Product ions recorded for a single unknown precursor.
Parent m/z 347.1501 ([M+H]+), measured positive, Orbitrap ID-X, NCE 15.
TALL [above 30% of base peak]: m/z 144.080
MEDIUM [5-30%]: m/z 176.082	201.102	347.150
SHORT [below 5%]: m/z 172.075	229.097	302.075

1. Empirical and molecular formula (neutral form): C20H18N4O2
2. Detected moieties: amide, benzene ring, indole
3. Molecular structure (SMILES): c12ccccc1n(C)cc2CC(=O)NCc1nc(-c2ccccc2)no1
